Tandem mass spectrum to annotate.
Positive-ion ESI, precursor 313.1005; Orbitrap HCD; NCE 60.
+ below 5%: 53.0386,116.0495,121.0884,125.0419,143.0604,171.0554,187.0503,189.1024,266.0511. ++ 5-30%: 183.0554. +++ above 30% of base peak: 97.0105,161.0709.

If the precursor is [M+H]+, then M = 313.1005 - 1.0073 = 312.0932 Da.
Formula: C17H16N2O2S, -0.1 ppm, RDBE 11 (one of 28 candidates at 5 ppm).
Here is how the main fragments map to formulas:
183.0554 C11H7N2O+, loss of C6H10OS
161.0709 C9H9N2O+, loss of C8H8OS
143.0604 C9H7N2+, loss of C8H10O2S
97.0105 C5H5S+, loss of C12H12N2O2
Fragments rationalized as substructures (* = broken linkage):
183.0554 *CC(=O)Nc1cccc2ccc(*)nc12
161.0709 *Nc1cccc2ccc(O*)nc12
143.0604 *Nc1cccc2ccc(*)nc12
97.0105 *Cc1cccs1
The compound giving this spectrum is N-(2-ethoxyquinolin-8-yl)-2-(thiophen-2-yl)acetamide, C17H16N2O2S, SMILES c1ccc(NC(=O)Cc2cccs2)c2nc(OCC)ccc12.
